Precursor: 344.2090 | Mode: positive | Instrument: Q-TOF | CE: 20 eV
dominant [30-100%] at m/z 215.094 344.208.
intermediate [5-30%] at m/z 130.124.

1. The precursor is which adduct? [M+H]+
2. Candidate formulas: C9H27FN9O2P (+2.3 ppm), C18H25N5O2 (+2.6 ppm), C10H30ClN9S (-4.7 ppm), C13H23F2N9 (-7.9 ppm); 28 CHNOPSFCl formulas within 10 ppm
3. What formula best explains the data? C18H25N5O2
4. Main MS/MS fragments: 215.094 C11H11N4O+, 130.124 C7H16NO+
5. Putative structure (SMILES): CCC1(CO)CCCN1C(=O)Nc1ccc(-n2nc(C)cc2C)nc1
